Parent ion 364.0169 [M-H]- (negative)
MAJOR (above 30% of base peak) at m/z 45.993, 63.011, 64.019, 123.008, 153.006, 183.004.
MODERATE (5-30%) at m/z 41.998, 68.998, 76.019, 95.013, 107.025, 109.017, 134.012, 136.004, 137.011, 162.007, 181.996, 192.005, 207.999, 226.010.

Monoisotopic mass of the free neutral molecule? 365.0244. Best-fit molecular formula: C12H7N5O9. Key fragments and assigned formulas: 183.004 C6H3N2O5-; 123.008 C6H3O3-; 45.993 NO2-. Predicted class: Benzenoids > Phenols > Nitrophenols. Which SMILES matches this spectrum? c1([N+](=O)[O-])cc([N+](=O)[O-])cc(C(=O)NN=Cc2ccc([N+](=O)[O-])o2)c1O. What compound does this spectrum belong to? Nifursol. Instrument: Orbitrap ID-X. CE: NCE 60%.
